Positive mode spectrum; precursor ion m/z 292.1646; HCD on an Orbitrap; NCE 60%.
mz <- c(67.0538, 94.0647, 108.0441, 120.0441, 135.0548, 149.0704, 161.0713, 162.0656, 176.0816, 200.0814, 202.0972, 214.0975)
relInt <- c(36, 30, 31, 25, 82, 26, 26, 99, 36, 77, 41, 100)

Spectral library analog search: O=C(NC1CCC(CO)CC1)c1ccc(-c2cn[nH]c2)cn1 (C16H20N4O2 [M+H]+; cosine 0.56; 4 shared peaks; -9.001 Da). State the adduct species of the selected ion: [M+H]+. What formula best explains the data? C15H21N3O3. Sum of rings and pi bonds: 7. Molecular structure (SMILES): COC1(CNc2cc(C)nc3onc(C)c23)CCOCC1.
